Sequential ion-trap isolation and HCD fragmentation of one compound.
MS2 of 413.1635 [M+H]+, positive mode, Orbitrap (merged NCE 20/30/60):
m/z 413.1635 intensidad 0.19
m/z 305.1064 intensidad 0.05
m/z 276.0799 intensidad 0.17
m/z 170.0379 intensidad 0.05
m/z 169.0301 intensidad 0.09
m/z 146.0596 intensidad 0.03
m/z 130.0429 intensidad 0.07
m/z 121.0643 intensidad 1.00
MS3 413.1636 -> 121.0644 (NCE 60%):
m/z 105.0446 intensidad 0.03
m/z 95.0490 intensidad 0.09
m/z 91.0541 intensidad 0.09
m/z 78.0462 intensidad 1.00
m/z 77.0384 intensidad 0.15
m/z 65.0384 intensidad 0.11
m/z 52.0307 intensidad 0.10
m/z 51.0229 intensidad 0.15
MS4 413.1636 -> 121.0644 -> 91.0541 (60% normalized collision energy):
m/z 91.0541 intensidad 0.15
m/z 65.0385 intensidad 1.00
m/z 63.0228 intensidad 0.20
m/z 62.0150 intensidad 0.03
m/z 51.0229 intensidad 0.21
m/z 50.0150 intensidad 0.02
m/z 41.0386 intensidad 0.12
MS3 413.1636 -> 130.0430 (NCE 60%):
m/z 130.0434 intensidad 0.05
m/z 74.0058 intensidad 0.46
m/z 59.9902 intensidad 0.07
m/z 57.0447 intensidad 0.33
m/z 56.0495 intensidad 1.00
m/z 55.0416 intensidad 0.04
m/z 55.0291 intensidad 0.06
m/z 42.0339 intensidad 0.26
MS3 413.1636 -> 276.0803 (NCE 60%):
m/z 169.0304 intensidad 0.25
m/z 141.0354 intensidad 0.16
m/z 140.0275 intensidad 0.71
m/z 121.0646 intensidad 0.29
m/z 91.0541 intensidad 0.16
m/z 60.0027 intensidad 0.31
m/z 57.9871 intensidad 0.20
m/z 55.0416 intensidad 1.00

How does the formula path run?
C21H25N4O3S+ -(C13H16N4O2S)-> C8H9O+ -(CH2O)-> C7H7+
C21H25N4O3S+ -(C17H17NO3)-> C4H8N3S+
C21H25N4O3S+ -(C8H11NO)-> C13H14N3O2S+
{"formula": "C21H24N4O3S", "smiles": "COc1ccc(CNC(=O)CSc2nnc(COc3ccccc3C)n2C)cc1"}
